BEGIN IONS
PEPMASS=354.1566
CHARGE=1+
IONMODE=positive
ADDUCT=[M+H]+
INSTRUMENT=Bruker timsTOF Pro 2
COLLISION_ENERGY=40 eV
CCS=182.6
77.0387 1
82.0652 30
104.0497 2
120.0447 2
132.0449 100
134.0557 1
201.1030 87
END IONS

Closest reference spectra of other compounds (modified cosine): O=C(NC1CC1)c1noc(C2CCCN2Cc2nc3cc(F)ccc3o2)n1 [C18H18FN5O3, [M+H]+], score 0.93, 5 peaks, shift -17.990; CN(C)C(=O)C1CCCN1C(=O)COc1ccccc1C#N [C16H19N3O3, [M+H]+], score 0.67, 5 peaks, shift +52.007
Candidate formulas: C12H25Cl2N7O (-1.2 ppm), C18H19N5O3 (+1.5 ppm), C13H20ClN9O (+3.9 ppm); 53 CHNOPSFCl formulas within 10 ppm
Q: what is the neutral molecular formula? C18H19N5O3
Candidate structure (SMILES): O=C(NC1CC1)c1noc(C2CCCN2Cc2nc3ccccc3o2)n1
